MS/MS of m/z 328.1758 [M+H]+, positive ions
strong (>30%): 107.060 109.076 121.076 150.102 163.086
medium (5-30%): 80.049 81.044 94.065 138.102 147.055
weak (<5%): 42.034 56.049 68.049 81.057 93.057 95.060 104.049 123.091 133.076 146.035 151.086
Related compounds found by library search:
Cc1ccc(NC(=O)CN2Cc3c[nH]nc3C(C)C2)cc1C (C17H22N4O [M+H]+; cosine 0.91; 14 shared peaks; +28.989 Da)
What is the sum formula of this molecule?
C17H21N5O2
Please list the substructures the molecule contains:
amide; tertiary amine; benzene ring; pyrazole
Tentative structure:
CC(=O)Nc1cccc(NC(=O)CN2Cc3cn[nH]c3C(C)C2)c1
What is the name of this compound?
N-(3-acetamidophenyl)-2-{7-methyl-2H,4H,5H,6H,7H-pyrazolo[4,3-c]pyridin-5-yl}acetamide
Instrument:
Orbitrap ID-X
CE:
NCE 60
